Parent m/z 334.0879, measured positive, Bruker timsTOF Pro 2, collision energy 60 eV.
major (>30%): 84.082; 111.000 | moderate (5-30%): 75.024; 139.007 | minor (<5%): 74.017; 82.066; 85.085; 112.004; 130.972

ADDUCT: [M+H]+
NEUTRAL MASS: 333.0802
PRECURSOR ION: C14H21ClNO4S+
FRAGMENTS: 130.972 C5H4ClS+; 111.000 C6H4Cl+; 84.082 C5H10N+; 75.024 C6H3+; 74.017 C6H2+
FORMULA: C14H20ClNO4S
RDBE: 5
GROUPS: methoxy, sulfonamide, benzene ring, morpholine, aryl chloride
SMILES: COCC1CN(S(=O)(=O)c2ccccc2Cl)CC(C)(C)O1
NAME: 4-(2-chlorobenzenesulfonyl)-6-(methoxymethyl)-2,2-dimethylmorpholine
